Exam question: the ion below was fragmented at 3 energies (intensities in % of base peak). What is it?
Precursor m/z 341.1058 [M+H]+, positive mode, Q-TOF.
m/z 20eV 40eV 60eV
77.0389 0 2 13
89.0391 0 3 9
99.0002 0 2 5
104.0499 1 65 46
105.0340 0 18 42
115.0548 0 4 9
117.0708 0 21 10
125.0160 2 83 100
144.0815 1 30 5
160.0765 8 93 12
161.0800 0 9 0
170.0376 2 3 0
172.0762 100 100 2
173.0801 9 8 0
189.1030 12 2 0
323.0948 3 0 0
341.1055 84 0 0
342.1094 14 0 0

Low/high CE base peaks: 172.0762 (C11H10NO+) / 125.0160 (C7H6Cl+).
Which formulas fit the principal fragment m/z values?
189.1030 C11H13N2O+, 172.0762 C11H10NO+, 160.0765 C10H10NO+, 144.0815 C10H10N+, 125.0160 C7H6Cl+, 104.0499 C7H6N+, 77.0389 C6H5+
Assigned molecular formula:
C19H17ClN2O2
Annotated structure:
O=C(Cc1ccccc1Cl)NCCc1coc(-c2ccccc2)n1
